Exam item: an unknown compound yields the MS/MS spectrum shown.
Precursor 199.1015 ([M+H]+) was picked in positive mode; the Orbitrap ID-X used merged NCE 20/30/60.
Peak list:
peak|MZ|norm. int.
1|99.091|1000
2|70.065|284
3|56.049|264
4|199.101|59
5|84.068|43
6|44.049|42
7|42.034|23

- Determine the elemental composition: C8H14N4S
- What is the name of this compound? 1-[(5-METHYL-1,3,4-THIADIAZOL-2-YL)METHYL]PIPERAZINE
- Annotation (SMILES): Cc1nnc(CN2CCNCC2)s1
